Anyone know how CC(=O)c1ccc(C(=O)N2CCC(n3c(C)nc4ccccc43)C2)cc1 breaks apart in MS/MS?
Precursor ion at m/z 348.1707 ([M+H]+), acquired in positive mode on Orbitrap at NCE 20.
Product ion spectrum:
+++ [> 30 %] | 348.170
++ [5–30 %] | 147.044 216.102
+ [≤ 5 %] | 133.076
